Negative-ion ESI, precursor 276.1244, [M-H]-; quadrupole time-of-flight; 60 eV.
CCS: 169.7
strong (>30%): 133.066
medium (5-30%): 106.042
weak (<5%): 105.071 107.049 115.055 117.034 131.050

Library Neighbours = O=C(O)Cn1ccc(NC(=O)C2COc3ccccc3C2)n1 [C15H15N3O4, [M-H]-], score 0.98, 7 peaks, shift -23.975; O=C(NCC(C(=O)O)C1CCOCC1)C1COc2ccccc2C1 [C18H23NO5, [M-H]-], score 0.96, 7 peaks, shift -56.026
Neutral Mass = 277.1314
Candidate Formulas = C15H19NO4 (+1.0 ppm), C8H16F5N5 (-3.3 ppm), C13H24FNS2 (-6.3 ppm); 15 CHNOPSFCl formulas within 10 ppm
Formula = C15H19NO4
Rdbe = 7
Smiles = CC(NC(=O)C1COc2ccccc2C1)C(C)C(=O)O
